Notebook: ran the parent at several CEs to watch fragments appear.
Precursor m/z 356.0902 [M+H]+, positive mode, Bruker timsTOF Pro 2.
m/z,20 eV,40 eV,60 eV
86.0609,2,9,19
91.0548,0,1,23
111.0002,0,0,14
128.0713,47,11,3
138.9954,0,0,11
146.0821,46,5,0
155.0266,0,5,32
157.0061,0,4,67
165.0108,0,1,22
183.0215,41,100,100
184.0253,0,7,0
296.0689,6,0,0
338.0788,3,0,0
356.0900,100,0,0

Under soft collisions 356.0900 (C16H19ClNO6+) leads; under hard collisions 183.0215 (C9H8ClO2+) leads.
Which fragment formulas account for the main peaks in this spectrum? 183.0215 C9H8ClO2+; 165.0108 C9H6ClO+; 157.0061 C7H6ClO2+; 155.0266 C8H8ClO+; 146.0821 C6H12NO3+; 138.9954 C7H4ClO+; 128.0713 C6H10NO2+; 111.0002 C6H4Cl+. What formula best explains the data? C16H18ClNO6. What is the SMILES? O=C(O)CC1CN(C(=O)Cc2cc(Cl)c3c(c2)OCCO3)CCO1.
